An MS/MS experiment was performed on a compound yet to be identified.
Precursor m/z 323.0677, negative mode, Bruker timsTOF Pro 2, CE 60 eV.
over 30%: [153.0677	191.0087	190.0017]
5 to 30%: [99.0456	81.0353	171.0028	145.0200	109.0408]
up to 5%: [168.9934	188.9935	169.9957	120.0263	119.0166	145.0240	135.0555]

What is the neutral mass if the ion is [M-H]-? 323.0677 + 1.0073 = 324.0750 Da.
Against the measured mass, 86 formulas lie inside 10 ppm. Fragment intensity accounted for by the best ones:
C10H12N8O3S -1.0 ppm, 100%
C15H14F2N2O2S +1.8 ppm, 100%
C14H13FN2O6 -2.4 ppm, 100%
C11H13N6O4P +4.3 ppm, 98%
No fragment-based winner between C15H14F2N2O2S and C10H12N8O3S; C15H14F2N2O2S is assigned (+1.8 ppm, RDBE 9).
What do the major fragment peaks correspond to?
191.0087 C9H4FN2S-, loss of C6H9FO2
171.0028 C9H3N2S-, loss of C6H10F2O2
99.0456 C5H7O2-, loss of C10H6F2N2S
Structure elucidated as CC1CC(C(=O)Nc2nc(-c3cc(F)ccc3F)cs2)CO1; its formula is C15H14F2N2O2S.
